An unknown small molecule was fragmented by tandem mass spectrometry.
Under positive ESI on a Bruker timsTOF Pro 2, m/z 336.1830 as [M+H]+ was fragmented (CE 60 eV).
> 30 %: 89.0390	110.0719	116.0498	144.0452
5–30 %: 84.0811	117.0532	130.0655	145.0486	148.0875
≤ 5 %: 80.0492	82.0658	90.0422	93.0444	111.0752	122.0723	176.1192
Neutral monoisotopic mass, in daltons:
335.1746
State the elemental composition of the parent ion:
C19H22N5O+
Main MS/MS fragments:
144.0452 C9H6NO+; 116.0498 C8H6N+; 110.0719 C5H8N3+
State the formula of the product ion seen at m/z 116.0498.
C8H6N+
What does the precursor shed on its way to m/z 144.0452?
C10H16N4
Which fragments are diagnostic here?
84.0811 = tetrahydropyridinium (piperidine type)
What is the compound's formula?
C19H21N5O
Index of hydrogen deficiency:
12
Groups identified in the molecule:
amide; aniline nitrogen; benzene ring; indole; piperidine
Proposed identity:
N-[1-(1H-indole-2-carbonyl)piperidin-4-yl]-6-methylpyridazin-3-amine
Putative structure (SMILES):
c12ccccc1cc(C(=O)N1CCC(Nc3ccc(C)nn3)CC1)[nH]2
